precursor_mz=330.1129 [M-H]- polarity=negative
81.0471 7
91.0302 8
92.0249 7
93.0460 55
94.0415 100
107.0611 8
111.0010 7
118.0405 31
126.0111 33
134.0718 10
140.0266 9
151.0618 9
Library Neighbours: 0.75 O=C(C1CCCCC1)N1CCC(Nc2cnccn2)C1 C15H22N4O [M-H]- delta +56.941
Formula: C16H18ClN5O
Fragments: 151.0618 C6H7N4O-; 140.0266 C7H7ClN-; 134.0718 C7H8N3-; 126.0111 C6H5ClN-; 118.0405 C6H4N3-; 94.0415 C4H4N3-; 92.0249 C4H2N3-; 91.0302 C5H3N2-
Rdbe: 10
Smiles: CNC(=O)c1ccc(NC2CCN(c3ccc(Cl)cc3)C2)nn1
Name: 6-{[1-(4-chlorophenyl)pyrrolidin-3-yl]amino}-N-methylpyridazine-3-carboxamide
Instrument: Bruker timsTOF Pro 2
Collision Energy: 60 eV
Ccs: 186.1
